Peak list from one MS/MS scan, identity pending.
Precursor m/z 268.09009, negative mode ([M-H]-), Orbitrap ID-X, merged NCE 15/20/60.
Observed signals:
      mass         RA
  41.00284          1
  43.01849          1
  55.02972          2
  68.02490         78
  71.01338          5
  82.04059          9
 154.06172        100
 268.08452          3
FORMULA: C12H13F2N3O2
GROUPS: alcohol, benzene ring, aryl fluoride
SMILES: CC(O)C(O)(Cn1cncn1)c1ccc(F)cc1F
